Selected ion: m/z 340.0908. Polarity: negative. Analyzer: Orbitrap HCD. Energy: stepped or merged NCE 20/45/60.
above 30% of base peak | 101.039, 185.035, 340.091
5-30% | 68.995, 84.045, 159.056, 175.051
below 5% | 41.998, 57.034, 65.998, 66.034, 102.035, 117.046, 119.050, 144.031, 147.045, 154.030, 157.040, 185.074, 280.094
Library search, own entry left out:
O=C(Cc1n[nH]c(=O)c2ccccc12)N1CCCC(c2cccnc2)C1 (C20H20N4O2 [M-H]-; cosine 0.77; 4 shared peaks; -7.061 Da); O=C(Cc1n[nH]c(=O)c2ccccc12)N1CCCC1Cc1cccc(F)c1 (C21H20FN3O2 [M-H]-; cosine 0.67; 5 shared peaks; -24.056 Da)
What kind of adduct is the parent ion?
[M-H]-
What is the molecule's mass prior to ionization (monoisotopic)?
341.0987
Molecular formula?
C15H14F3N3O3
Any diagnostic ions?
41.998 = cyanate
Any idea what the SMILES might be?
O=c1[nH]nc(CC(=O)N2CCOC(C(F)(F)F)C2)c2ccccc12
